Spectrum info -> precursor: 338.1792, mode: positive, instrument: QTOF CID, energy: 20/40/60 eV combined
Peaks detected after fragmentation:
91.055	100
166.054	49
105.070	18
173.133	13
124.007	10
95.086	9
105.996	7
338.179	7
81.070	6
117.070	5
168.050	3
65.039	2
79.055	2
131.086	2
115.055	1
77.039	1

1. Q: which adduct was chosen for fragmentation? [M+H]+
2. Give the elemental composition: C18H27NO3S
3. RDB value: 6
4. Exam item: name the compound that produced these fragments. N-(2-benzylcyclohexyl)-2-(propane-2-sulfonyl)acetamide
5. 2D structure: CC(C)S(=O)(=O)CC(=O)NC1CCCCC1Cc1ccccc1
